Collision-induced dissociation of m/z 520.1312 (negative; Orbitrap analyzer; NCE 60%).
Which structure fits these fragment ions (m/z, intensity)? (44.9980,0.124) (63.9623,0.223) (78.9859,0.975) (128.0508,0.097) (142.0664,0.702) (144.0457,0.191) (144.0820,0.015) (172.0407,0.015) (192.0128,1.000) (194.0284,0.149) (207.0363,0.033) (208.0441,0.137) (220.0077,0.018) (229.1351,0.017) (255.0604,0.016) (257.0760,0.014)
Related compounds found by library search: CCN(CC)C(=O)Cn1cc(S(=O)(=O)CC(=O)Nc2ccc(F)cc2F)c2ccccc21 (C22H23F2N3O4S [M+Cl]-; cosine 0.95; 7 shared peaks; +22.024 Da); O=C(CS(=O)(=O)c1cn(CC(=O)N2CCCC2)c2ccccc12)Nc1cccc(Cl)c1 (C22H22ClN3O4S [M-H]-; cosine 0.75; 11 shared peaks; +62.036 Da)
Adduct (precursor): [M+HCOO]-
Computed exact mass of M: 475.1333
Elemental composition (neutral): C23H26ClN3O4S
Loss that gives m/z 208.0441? C14H17ClN2O4
Which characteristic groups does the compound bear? amide, sulfone, benzene ring, indole, aryl chloride
Proposed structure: c1(CNC(=O)CS(=O)(=O)c2cn(CC(=O)N(CC)CC)c3ccccc23)ccccc1Cl
